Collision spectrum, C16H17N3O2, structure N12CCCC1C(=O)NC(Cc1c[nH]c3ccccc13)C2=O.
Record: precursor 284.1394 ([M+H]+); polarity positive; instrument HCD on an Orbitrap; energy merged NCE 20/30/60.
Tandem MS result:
284.140: 201 [C16H18N3O2+] | 170.060: 89 [C11H8NO+] | 159.092: 26 [C10H11N2+] | 147.044: 25 | 132.081: 49 [C9H10N+] | 130.065: 999 [C9H8N+] | 103.054: 21 | 70.065: 39 [C4H8N+]
